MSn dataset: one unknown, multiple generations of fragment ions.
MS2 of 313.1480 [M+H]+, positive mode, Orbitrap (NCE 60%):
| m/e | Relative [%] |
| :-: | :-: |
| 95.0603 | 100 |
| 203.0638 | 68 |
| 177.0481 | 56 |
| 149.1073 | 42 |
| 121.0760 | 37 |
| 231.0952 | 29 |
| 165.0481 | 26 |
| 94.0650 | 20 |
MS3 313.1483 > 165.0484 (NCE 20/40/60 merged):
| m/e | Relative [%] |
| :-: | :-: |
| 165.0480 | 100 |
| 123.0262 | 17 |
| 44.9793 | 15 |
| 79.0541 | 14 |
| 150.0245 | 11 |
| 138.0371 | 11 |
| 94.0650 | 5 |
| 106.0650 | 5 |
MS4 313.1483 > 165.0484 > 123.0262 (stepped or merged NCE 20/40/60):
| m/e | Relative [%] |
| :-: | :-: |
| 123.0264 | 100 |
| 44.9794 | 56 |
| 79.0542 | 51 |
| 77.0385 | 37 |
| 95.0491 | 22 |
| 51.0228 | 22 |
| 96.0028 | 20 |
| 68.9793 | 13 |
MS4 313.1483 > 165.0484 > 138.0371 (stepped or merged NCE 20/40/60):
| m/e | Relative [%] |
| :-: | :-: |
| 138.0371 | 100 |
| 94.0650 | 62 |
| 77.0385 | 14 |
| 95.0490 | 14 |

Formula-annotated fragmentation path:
C17H21N4S+ -(C9H12N2)-> C8H9N2S+ -(CH2N2)-> C7H7S+
C17H21N4S+ -(C9H12N2)-> C8H9N2S+ -(CHN)-> C7H8NS+
Q: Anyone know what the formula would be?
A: C17H20N4S
Q: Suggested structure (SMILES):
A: Cc1cccc2sc(N3CCCCC3c3cnn(C)c3)nc12
